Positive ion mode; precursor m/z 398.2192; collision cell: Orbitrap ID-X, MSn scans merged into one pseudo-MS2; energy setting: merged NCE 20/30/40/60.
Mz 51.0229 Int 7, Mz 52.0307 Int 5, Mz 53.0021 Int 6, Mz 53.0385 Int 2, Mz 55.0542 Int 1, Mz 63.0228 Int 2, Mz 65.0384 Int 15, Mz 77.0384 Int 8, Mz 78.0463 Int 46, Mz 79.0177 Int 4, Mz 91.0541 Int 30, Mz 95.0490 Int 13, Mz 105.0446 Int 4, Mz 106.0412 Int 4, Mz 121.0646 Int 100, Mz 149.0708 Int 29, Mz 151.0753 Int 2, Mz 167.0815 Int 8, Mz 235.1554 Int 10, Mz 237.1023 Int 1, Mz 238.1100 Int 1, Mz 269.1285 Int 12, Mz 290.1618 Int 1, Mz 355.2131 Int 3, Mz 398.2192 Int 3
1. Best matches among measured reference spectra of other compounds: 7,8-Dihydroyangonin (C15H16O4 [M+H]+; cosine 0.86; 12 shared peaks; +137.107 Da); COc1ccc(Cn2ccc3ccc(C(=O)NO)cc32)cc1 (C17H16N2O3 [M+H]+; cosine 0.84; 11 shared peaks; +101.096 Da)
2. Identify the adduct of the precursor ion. [M+H]+
3. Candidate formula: C21H27N5O3
4. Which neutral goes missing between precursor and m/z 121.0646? C13H19N5O2
5. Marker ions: 121.0646 = methoxybenzyl; 91.0541 = benzyl/tropylium; 77.0384 = phenyl
6. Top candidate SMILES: COc1ccc(CNC(=O)N2CCN(C(=O)c3cc4n(n3)CCCC4)CC2)cc1
